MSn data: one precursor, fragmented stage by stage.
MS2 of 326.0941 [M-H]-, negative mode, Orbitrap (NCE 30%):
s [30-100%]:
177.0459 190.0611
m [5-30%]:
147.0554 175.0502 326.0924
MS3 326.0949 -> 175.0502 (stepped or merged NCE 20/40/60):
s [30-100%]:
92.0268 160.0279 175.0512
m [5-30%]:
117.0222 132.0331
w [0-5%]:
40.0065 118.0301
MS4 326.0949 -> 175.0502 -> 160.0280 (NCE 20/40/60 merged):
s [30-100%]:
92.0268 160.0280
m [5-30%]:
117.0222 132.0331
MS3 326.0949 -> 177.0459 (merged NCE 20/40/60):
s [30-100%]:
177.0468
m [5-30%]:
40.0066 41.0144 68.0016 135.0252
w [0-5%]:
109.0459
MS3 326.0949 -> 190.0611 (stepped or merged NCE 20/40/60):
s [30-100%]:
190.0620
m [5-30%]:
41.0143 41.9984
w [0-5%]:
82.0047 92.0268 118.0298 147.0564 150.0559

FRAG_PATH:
C17H13FN3O3- -(C8H6FNO)-> C9H7N2O2- -(CH3)-> C8H4N2O2-
C17H13FN3O3- -(C8H5FO)-> C9H8N3O2-
Formula: C17H14FN3O3
Smiles: COc1cccc(-c2nnc(NC(=O)Cc3ccc(F)cc3)o2)c1
